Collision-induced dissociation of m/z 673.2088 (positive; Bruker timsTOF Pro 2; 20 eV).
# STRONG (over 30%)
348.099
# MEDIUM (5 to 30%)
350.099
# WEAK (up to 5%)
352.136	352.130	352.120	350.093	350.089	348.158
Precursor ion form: [2M+Na]+. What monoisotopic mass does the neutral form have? 325.1096. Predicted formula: C14H19N3O4S. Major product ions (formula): 348.099 C14H19N3NaO4S+. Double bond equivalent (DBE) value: 7.
